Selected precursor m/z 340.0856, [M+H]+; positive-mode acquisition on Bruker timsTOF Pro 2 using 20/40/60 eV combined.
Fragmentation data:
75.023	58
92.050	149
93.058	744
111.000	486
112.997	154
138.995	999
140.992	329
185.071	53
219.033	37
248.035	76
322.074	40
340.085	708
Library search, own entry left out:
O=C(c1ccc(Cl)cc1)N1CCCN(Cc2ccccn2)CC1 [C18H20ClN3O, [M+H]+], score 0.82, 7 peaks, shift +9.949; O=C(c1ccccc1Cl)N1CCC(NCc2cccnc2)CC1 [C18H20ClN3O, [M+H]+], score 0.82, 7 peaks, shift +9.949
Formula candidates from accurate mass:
C18H14ClN3O2 (+2.6 ppm), C8H15ClFN9OS (-2.8 ppm), C9H18F4N3O2PS (-3.0 ppm), C9H15F5N3O3P (+3.6 ppm), C10H17F4NO5S (+5.8 ppm); 91 CHNOPSFCl formulas within 10 ppm
So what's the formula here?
C18H14ClN3O2
Composition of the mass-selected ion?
C18H15ClN3O2+
Interpreted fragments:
248.035 C12H9ClN2O2+; 138.995 C7H4ClO+; 111.000 C6H4Cl+; 93.058 C6H7N+; 92.050 C6H6N+
Proposed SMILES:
c1(C(=O)Nc2ncccc2OCc2ccncc2)ccc(Cl)cc1
